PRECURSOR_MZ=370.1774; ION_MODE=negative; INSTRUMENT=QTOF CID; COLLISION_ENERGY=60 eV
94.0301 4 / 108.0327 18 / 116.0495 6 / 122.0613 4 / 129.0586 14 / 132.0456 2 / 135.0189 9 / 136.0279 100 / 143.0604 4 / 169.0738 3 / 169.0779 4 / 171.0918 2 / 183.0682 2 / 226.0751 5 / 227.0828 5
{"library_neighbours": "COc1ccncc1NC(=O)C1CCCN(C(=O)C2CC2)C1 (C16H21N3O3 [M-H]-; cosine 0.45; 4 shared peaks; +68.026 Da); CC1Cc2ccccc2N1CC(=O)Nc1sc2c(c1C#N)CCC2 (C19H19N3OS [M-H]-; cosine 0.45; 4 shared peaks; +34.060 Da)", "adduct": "[M-H]-", "neutral_mass": "371.1845", "candidate_formulas": "C20H25N3O4 (+0.5 ppm), C14H31Cl2N5O2 (-2.2 ppm), C16H29F3NO3P (+2.6 ppm), C19H30ClNO4 (-4.5 ppm), C12H30ClN7O2S (-6.3 ppm); 59 CHNOPSFCl formulas within 10 ppm", "formula": "C20H25N3O4", "fragments": "136.0279 C6H4N2O2-; 135.0189 C6H3N2O2-; 129.0586 C9H7N-; 116.0495 C8H6N-; 108.0327 C5H4N2O-", "smiles": "c1(NC(=O)c2coc(C3CCC3)n2)ccc(CC(=O)NC(CC)CO)cc1"}
